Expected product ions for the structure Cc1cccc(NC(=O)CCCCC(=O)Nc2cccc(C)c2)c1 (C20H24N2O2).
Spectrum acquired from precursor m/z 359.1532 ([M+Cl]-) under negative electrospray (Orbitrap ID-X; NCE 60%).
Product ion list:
s [above 30% of base peak]: 83.050 [C5H7O-], 106.065 [C7H8N-], 123.044, 138.031, 185.998, 201.022, 202.016, 214.017, 216.032. m [5-30%]: 122.036.
